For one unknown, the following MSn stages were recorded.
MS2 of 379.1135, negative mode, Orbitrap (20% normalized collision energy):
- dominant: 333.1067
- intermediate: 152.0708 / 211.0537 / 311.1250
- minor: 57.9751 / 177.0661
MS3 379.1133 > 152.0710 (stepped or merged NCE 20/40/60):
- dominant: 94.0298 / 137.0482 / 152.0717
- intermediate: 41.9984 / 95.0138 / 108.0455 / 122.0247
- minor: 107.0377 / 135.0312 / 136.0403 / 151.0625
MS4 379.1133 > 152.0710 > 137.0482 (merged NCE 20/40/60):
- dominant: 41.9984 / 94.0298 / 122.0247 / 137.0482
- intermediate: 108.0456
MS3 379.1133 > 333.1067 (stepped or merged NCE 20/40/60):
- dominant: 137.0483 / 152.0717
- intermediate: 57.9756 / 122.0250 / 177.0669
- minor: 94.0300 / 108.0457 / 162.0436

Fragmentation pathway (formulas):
C18H20FN2O4S- -(C10H10FNO2S)-> C8H10NO2- -(CH3)-> C7H7NO2-
C18H20FN2O4S- -(CH2O2)-> C17H18FN2O2S-
Q: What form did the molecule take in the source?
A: [M+HCOO]-
Q: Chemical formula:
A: C17H19FN2O2S
Q: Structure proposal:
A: COc1cc(NC(=S)NCCc2ccc(F)cc2)cc(OC)c1
